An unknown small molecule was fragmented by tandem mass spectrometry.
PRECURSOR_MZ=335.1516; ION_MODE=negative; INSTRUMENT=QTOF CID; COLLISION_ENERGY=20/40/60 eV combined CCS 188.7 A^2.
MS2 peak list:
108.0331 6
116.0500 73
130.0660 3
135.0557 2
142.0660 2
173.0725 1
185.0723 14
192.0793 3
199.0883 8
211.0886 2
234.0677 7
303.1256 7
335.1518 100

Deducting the [M-H]- adduct from the precursor gives 335.1516 + 1.0073 = 336.1589 Da.
Searched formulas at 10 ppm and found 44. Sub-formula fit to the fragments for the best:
C19H20N4O2 +0.7 ppm, 100%
C9H18F2N10O2 +1.9 ppm, 100%
C17H25N2O3P -4.2 ppm, 100%
Result: C19H20N4O2 (+0.7 ppm, RDBE 12). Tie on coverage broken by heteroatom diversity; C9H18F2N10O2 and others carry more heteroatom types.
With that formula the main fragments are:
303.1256 C18H15N4O-, loss of methanol (CH4O)
199.0883 C12H11N2O-, loss of C7H8N2O
185.0723 C11H9N2O-, loss of C8H10N2O
116.0500 C8H6N-, loss of C11H13N3O2
108.0331 C5H4N2O-, loss of C14H15N2O
Rough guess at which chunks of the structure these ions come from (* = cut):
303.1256 *c1cccnc1N1CCN(C(=O)c2cc3ccccc3[nH]2)CC1
116.0500 *c1cc2ccccc2[nH]1
The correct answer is 2-[4-(3-methoxypyridin-2-yl)piperazine-1-carbonyl]-1H-indole, C19H20N4O2, SMILES COc1cccnc1N1CCN(C(=O)c2cc3ccccc3[nH]2)CC1.
Closely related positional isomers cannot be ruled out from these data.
